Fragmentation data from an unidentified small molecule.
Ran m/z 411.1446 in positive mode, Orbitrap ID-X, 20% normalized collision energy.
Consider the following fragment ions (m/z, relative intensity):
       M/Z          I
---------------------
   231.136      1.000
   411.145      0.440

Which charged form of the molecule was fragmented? [M+H]+
Formula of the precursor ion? C19H20ClN8O+
Give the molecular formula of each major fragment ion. 231.136 C11H15N6+
Give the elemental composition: C19H19ClN8O
Annotation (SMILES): Cc1nc2cncc(N3CCN(Cc4nc5ccc(Cl)cc5c(=O)[nH]4)CC3)n2n1
